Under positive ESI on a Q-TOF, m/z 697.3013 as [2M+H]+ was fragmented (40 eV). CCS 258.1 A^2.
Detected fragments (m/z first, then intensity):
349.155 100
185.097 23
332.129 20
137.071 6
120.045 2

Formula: C21H20N2O3
Groups: amide; methoxy; benzene ring
Name: 4-[2-(6-methoxynaphthalen-2-yl)propanamido]benzamide
Smiles: COc1ccc2cc(C(C)C(=O)Nc3ccc(C(N)=O)cc3)ccc2c1
